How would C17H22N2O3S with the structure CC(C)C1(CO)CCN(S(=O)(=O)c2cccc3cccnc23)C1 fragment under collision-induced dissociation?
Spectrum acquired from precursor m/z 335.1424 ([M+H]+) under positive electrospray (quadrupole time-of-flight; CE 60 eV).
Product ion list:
+++ [>30%]: 128.050
++ [5-30%]: 77.039,82.066,101.039,110.097
+ [<5%]: 75.024,112.113,116.050,130.065,146.060,148.022,176.017
